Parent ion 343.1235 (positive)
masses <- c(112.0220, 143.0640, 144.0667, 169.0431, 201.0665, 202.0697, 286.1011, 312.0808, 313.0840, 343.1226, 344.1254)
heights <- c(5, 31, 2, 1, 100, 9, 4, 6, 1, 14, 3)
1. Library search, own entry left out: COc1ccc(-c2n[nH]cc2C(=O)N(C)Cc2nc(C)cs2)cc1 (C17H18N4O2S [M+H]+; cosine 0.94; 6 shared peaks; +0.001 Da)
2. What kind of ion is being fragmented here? [M+H]+
3. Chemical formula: C17H18N4O2S
4. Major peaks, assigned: 312.0808 C16H14N3O2S+, 201.0665 C11H9N2O2+, 143.0640 C6H11N2S+, 112.0220 C5H6NS+
5. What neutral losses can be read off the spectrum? CH5N (methylamine) to 312.0808
6. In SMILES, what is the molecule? COc1ccc(-c2n[nH]cc2C(=O)N(C)Cc2csc(C)n2)cc1
7. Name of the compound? 3-(4-methoxyphenyl)-N-methyl-N-[(2-methyl-1,3-thiazol-4-yl)methyl]-1H-pyrazole-4-carboxamide
8. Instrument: Bruker timsTOF Pro 2
9. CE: 20 eV
